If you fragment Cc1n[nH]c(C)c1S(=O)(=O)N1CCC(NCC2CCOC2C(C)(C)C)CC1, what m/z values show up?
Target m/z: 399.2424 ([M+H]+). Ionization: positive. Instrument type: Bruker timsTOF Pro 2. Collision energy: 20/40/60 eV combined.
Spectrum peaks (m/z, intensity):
strong (>30%): 159.0228 399.2428 [C19H35N4O3S+]
medium (5-30%): 70.0653 [C4H8N+] 82.0652 [C5H8N+] 84.0808 [C5H10N+] 161.0197 188.0494 214.0649 242.0955 [C10H16N3O2S+] 271.1222 [C11H19N4O2S+]
weak (<5%): 111.0558 175.0542 240.0807
CCS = 195.8
